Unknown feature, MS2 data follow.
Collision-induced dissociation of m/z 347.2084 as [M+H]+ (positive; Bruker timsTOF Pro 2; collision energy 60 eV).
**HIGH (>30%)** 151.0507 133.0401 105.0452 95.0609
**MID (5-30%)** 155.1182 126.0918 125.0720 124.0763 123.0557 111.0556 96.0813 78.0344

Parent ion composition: C18H27N4O3+. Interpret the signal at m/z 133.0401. C7H5N2O+. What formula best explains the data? C18H26N4O3. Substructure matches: lactam; urea; pyridine; piperidine. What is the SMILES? Cc1cnc(OC(C)C)c(NC(=O)N2CCCC3C(=O)N(C)CC32)c1.
